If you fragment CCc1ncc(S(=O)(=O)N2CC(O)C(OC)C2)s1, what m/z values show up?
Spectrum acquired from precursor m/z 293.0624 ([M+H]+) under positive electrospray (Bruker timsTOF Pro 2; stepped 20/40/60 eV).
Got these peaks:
| m/z | rel. int. | ion |
|---|---|---|
| 86.0059 | 20 | C3H4NS+ |
| 99.0140 | 115 | C4H5NS+ |
| 112.0218 | 168 | C5H6NS+ |
| 113.0295 | 384 | C5H7NS+ |
| 114.0372 | 260 | C5H8NS+ |
| 116.0711 | 27 | C5H10NO2+ |
| 175.9838 | 84 | C5H6NO2S2+ |
| 293.0626 | 999 | C10H17N2O4S2+ |
